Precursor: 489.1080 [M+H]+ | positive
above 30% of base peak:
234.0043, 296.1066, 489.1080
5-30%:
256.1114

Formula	C22H24N4O3S3
Fragments	296.1066 C13H18N3O3S+; 256.1114 C11H18N3O2S+; 234.0043 C11H8NOS2+
Smiles	CS(=O)(=O)N1CCN(c2ccccc2NC(=O)CSc2nc(-c3ccccc3)cs2)CC1
Instrument	Orbitrap ID-X
Collision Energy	NCE 20%
